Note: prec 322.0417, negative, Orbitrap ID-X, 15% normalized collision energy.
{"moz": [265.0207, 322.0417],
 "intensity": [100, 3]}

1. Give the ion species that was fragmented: [M-H]-
2. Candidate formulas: C12H16ClFNO4P (+0.1 ppm), C10H12F3N5S2 (+1.1 ppm), C14H14ClN3O2S (-1.7 ppm), C6H16Cl2FN7OS (-2.6 ppm); 41 CHNOPSFCl formulas within 5 ppm
3. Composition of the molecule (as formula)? C14H14ClN3O2S
4. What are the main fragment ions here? 265.0207 C12H10ClN2OS-
5. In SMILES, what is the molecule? CNC(=O)c1nc(C(=O)NCCc2ccc(Cl)cc2)cs1
6. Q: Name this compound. N4-[2-(4-CHLOROPHENYL)ETHYL]-N2-METHYL-1,3-THIAZOLE-2,4-DICARBOXAMIDE
